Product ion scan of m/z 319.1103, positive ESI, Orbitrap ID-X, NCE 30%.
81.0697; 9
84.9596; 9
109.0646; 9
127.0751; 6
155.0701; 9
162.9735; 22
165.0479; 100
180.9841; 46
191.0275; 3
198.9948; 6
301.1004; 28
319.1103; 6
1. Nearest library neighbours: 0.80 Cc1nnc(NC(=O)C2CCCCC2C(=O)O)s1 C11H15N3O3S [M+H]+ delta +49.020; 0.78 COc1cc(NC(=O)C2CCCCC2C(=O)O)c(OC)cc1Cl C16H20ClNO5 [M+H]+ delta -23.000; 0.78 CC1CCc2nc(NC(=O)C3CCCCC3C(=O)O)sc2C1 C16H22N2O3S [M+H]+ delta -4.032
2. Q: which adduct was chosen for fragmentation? [M+H]+
3. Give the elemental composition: C16H18N2O3S
4. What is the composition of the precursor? C16H19N2O3S+
5. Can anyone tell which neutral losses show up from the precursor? H2O (water) to 301.1004
6. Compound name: 2-{[(4-methyl-1,3-benzothiazol-2-yl)amino]carbonyl}cyclohexanecarboxylic acid
7. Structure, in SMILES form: Cc1cccc2sc(NC(=O)C3CCCCC3C(=O)O)nc12
